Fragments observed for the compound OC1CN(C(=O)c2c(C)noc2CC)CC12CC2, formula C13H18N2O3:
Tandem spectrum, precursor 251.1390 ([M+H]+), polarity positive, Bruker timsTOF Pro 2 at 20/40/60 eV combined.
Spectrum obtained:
82.030:18
96.082:3
138.056:100
233.130:25
251.141:6
